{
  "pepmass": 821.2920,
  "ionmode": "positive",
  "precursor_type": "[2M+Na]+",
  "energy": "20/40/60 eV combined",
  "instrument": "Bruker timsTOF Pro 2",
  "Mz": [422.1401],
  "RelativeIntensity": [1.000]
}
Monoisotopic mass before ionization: 399.1507. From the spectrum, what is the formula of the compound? C20H19F2N5O2.
